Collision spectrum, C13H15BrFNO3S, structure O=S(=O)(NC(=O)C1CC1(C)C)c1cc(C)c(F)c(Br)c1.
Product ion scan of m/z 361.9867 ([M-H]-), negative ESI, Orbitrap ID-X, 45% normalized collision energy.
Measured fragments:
| m/z | rel. int. | ion |
|---|---|---|
| 41.9981 | 7 | CNO- |
| 78.9184 | 58 | Br- |
| 112.0764 | 4 | C6H10NO- |
| 202.9507 | 9 |  |
| 250.9177 | 2 |  |
| 265.9286 | 100 | C10H5BrNOS- |
| 361.9867 | 5 | C13H14BrFNO3S- |
